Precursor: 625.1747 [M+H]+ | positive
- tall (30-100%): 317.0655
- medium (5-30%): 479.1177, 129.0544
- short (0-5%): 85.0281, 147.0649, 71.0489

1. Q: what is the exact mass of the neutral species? 624.1690
2. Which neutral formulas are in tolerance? C23H38Cl2F3N4O4PS (-1.0 ppm), C30H26ClN10O2P (+1.3 ppm), C36H28Cl2F2N4 (+2.4 ppm), C28H32O16 (-2.6 ppm), C31H35Cl2FO8 (-3.0 ppm); 532 CHNOPSFCl formulas within 5 ppm
3. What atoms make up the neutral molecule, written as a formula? C28H32O16
4. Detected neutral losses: C6H10O4 (an anhydro-deoxyhexose) to 479.1177
5. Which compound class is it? Flavonoids / Flavonoid glycosides
6. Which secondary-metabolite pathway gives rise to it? Shikimates and Phenylpropanoids; Flavonoids
7. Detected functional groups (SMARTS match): phenol; alcohol; methoxy; glycoside; benzene ring
8. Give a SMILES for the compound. OC1C(OCC2OC(Oc3c(-c4ccc(O)c(OC)c4)oc4cc(O)cc(O)c4c3=O)C(O)C(O)C2O)OC(C)C(O)C1O
9. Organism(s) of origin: Calendula officinalis, Ginkgo biloba, Artemisia capillaris, Nitraria retusa, among others
10. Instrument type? Orbitrap ID-X
11. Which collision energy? NCE 15
